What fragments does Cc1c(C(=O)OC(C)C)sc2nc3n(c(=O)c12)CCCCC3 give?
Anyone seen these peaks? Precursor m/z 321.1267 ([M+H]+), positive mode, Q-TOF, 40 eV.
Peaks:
strong (>30%): 279.0805 [C13H15N2O3S+]
medium (5-30%): 237.0336 [C10H9N2O3S+] 224.0260 [C9H8N2O3S+] 184.0073
weak (<5%): 225.0331 223.0186 [C9H7N2O3S+] 196.0068 96.0812
